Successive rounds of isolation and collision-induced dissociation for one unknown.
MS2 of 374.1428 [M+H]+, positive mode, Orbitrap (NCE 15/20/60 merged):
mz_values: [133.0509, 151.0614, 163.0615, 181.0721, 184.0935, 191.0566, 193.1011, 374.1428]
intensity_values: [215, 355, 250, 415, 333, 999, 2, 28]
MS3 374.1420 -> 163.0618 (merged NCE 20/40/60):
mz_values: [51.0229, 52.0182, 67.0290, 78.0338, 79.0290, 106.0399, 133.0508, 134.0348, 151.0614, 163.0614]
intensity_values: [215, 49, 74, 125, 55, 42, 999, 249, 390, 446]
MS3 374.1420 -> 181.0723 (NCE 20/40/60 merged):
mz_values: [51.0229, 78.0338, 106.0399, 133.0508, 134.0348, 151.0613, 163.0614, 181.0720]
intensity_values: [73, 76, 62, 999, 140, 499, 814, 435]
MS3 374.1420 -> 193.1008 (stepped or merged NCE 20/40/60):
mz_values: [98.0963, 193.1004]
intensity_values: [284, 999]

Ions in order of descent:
C18H18F2N5O2+ -(C11H11F2NO)-> C7H7N4O+
- Molecular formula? C18H17F2N5O2
- Give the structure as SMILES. Cn1ncc2c(=O)n(CC(=O)N3CCC(c4c(F)cccc4F)C3)cnc21
